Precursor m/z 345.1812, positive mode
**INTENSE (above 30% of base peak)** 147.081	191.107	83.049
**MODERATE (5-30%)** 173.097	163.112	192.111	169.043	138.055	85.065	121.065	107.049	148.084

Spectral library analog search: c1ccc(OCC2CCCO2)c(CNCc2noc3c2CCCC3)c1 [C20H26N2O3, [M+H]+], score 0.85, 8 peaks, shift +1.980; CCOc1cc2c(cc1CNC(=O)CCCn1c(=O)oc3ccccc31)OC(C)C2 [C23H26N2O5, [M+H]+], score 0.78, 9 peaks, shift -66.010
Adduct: [M+H]+
Q: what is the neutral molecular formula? C19H24N2O4
functional_groups: amide, benzene ring
Candidate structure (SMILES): C(NC(=O)c1c(CC)noc1C)c1ccc(OCC2CCCO2)cc1
MS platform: Bruker timsTOF Pro 2
CE: 20 eV
CCS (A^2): 177.9
